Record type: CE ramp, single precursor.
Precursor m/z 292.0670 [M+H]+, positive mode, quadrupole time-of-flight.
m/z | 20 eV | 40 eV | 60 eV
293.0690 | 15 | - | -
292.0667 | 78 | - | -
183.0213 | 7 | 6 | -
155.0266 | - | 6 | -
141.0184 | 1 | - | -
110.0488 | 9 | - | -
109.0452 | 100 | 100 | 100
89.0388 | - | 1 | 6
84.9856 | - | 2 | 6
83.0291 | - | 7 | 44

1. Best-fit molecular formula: C12H10FN5OS
2. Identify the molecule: 3-{[(3-fluorophenyl)methyl]sulfanyl}-6-methyl-[1,2,4]triazolo[4,3-b][1,2,4]triazin-7-ol
3. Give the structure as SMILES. c1ccc(CSc2nnc3nc(O)c(C)nn23)cc1F
